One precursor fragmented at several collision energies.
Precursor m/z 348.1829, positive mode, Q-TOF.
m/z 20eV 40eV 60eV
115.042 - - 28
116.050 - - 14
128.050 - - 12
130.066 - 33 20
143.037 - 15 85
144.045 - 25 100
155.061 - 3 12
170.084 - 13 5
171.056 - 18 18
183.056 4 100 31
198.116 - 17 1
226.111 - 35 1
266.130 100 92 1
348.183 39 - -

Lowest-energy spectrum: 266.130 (C16H16N3O+) on top. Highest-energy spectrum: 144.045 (C9H6NO+) on top.
Question: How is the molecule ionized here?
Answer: [M+H]+
Question: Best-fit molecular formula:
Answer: C20H21N5O
Question: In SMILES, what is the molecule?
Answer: Cc1cnn(CC2CCCN2C(=O)c2cc3ccccc3n2CC#N)c1
